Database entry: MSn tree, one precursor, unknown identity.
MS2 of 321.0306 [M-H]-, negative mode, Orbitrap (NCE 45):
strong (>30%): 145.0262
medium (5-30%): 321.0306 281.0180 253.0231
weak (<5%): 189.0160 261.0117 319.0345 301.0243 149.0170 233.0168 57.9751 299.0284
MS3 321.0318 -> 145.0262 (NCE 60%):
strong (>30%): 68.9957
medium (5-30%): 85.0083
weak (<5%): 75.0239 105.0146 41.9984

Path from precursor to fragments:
C15H8F3N2OS- -(C8H4N2OS)-> C7H4F3-
{"formula": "C15H9F3N2OS", "name": "N-(1,3-benzothiazol-2-yl)-2-(trifluoromethyl)benzamide", "smiles": "O=C(Nc1nc2ccccc2s1)c1ccccc1C(F)(F)F"}
